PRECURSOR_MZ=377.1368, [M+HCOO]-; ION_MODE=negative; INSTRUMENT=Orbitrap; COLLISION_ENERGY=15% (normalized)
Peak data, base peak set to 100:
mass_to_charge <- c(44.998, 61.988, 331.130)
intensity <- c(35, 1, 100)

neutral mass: 332.1372
precursor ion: C18H21N2O7-
fragments: 331.130 C17H19N2O5-
neutral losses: CH2O2 (formic acid from the adduct) to 331.130
formula: C17H20N2O5
rdbe: 9
groups: amide; methoxy; benzene ring; furan
smiles: COc1cc(OC)cc(C(=O)NCCCNC(=O)c2ccco2)c1
